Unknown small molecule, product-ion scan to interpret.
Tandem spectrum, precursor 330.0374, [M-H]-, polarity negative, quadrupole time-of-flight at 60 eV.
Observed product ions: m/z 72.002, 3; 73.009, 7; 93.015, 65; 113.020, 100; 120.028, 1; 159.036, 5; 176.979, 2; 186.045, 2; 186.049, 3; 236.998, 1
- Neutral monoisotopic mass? 331.0438
- Precursor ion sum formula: C12H10F2N3O4S-
- Main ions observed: 113.020 C6H3F2-; 73.009 C6H-
- Fragment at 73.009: C6H-
- Proposed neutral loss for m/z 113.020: C6H7N3O4S
- Molecular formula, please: C12H11F2N3O4S
- What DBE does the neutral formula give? 8
- List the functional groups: ester, methoxy, aniline nitrogen, sulfonamide, benzene ring, pyrazole, aryl fluoride
- Enter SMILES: COC(=O)Cn1cc(NS(=O)(=O)c2ccc(F)cc2F)cn1
